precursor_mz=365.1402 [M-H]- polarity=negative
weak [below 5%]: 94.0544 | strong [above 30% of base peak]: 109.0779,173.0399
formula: C15H22N6O3S
precursor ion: C15H21N6O3S-
fragments: 109.0779 C6H9N2-
smiles: c1(S(=O)(=O)NC2CCCN(c3ccnn3C)C2=O)c[nH]c(C(C)C)n1
instrument: Bruker timsTOF Pro 2
collision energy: stepped 20/40/60 eV
ccs: 190.6
